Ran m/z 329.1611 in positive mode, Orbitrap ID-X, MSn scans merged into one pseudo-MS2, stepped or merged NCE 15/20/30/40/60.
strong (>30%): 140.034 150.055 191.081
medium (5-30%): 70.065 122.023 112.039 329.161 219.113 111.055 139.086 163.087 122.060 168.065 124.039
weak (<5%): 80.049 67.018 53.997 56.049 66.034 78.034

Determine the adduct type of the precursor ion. [M+H]+. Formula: C17H20N4O3. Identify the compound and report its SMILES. CCOc1ncccc1C(=O)N1CCC(Oc2ccc(C)nn2)C1.
